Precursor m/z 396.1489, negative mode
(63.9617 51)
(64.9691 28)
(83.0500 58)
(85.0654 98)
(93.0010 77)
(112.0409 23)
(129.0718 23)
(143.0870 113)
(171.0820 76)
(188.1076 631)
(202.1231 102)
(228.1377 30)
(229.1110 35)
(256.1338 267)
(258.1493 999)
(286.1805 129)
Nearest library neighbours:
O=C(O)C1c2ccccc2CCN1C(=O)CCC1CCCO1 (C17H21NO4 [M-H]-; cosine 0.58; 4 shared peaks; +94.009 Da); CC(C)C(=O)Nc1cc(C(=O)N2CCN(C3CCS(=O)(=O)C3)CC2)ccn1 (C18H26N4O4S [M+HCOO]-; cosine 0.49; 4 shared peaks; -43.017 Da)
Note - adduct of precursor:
[M+HCOO]-
Possible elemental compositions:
C18H25NO4S (+0.8 ppm), C17H23FN3O2P (-1.4 ppm), C13H23ClF5N3 (+1.8 ppm), C13H20F3N5O3 (-3.2 ppm), C9H24F3N7S2 (+5.8 ppm); 51 CHNOPSFCl formulas within 10 ppm
Neutral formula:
C18H25NO4S
Compound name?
N-[(4-hydroxy-1,1-dioxo-1lambda6-thian-4-yl)methyl]-2-methyl-1,2,3,4-tetrahydronaphthalene-2-carboxamide
Structural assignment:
CC1(C(=O)NCC2(O)CCS(=O)(=O)CC2)CCc2ccccc2C1
MS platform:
Bruker timsTOF Pro 2
Energy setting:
60 eV
Collision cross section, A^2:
190.0
